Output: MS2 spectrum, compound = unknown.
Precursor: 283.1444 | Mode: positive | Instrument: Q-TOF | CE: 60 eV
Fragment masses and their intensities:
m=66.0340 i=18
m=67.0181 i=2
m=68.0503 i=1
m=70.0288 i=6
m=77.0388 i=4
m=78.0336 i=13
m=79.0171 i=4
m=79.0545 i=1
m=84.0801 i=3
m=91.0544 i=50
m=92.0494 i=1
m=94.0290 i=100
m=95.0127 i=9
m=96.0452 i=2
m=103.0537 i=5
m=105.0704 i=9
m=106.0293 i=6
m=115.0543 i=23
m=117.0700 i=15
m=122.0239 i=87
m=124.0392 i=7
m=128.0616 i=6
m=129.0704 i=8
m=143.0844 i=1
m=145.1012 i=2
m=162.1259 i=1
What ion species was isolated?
[M+H]+
State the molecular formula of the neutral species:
C17H18N2O2
Structure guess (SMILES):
O=C(c1ccc(O)nc1)N1CCC(c2ccccc2)CC1
Proposed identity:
5-(4-phenylpiperidine-1-carbonyl)pyridin-2-ol
